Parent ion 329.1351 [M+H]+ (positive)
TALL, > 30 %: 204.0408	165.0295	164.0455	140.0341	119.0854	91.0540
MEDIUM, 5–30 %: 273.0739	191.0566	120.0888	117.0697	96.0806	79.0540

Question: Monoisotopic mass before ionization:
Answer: 328.1284
Question: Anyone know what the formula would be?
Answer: C15H16N6O3
Question: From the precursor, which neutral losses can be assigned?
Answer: C4H8 (butene) to 273.0739
Question: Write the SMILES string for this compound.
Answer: CC(C)(C)OC(=O)c1ccc(-n2[nH]cc(-n3ccnn3)c2=O)nc1
Question: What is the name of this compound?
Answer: IOX4
Question: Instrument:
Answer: Orbitrap ID-X
Question: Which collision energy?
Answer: NCE 60%
